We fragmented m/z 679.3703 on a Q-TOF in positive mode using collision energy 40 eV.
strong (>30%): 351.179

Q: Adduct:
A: [2M+Na]+
Q: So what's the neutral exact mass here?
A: 328.1899
Q: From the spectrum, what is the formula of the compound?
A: C18H24N4O2
